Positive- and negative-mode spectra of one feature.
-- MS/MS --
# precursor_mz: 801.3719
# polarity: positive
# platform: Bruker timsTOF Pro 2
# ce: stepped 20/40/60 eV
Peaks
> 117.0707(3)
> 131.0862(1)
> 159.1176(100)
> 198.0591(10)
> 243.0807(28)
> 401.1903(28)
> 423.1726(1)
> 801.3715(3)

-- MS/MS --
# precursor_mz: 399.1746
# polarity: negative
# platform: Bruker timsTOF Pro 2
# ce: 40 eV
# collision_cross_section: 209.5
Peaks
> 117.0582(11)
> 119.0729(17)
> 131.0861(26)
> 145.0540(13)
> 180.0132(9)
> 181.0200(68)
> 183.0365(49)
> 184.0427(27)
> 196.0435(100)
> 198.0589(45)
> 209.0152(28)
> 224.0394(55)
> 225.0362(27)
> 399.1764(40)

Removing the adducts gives 400.1823 from 801.3719 as [2M+H]+, 400.1819 from 399.1746 as [M-H]-.
Neutral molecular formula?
C22H28N2O3S
Note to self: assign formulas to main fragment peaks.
from the [M-H]- precursor, 224.0394 C10H10NO3S-, 198.0589 C9H12NO2S-, 196.0435 C9H10NO2S-, 183.0365 C8H9NO2S-, 181.0200 C8H7NO2S-
What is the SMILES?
Cc1ccc(S(C)(=O)=O)cc1NCC(=O)NC(C)c1ccc2c(c1)CCCC2
